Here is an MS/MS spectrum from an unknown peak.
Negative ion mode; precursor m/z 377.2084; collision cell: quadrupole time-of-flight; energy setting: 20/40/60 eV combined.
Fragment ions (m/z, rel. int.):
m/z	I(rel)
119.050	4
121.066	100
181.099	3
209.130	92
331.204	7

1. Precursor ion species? [M+HCOO]-
2. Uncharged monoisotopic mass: 332.2100
3. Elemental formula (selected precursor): C20H29N2O5-
4. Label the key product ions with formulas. 331.204 C19H27N2O3-, 209.130 C11H17N2O2-, 181.099 C9H13N2O2-, 121.066 C8H9O-, 119.050 C8H7O-
5. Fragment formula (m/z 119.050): C8H7O-
6. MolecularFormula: C19H28N2O3
7. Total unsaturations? 7
8. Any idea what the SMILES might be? CCNC(=O)C1(NC(=O)CCOc2ccc(C)c(C)c2)CCCC1
